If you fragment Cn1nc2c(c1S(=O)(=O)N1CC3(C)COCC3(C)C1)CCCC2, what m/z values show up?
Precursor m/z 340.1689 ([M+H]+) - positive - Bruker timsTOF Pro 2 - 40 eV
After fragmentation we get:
TALL (over 30%)	93.046 [C5H5N2+] 94.065 [C6H8N+] 135.092 [C8H11N2+] 137.108 [C8H13N2+] 140.107 [C8H14NO+] 199.054 340.170 [C16H26N3O3S+]
MEDIUM (5 to 30%)	121.077 [C7H9N2+]
CCS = 175.1
